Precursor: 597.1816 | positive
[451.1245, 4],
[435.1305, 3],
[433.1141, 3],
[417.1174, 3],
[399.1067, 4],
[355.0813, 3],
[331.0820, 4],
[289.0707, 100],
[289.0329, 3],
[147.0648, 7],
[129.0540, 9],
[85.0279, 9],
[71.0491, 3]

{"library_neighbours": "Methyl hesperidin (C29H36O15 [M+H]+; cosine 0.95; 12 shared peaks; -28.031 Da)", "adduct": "[M+H]+", "candidate_formulas": "C27H32O15 (+0.3 ppm), C26H29F4N6O2PS (-0.5 ppm), C24H30ClFN8O5S (+1.8 ppm); 429 CHNOPSFCl formulas within 5 ppm", "formula": "C27H32O15", "fragments": "451.1245 C21H23O11+; 433.1141 C21H21O10+; 399.1067 C21H19O8+; 331.0820 C17H15O7+; 289.0707 C15H13O6+; 147.0648 C6H11O4+; 129.0540 C6H9O3+; 85.0279 C4H5O2+", "rdbe": "12", "class": "Phenylpropanoids and polyketides > Flavonoids", "np_class": "Shikimates and Phenylpropanoids > Flavonoids > Flavanones", "name": "Neoeriocitrin", "smiles": "CC1OC(OC2C(Oc3cc(O)c4c(c3)OC(c3ccc(O)c(O)c3)CC4=O)OC(CO)C(O)C2O)C(O)C(O)C1O", "main_family": "Rutaceae", "instrument": "Orbitrap ID-X", "collision_energy": "15% (normalized)"}
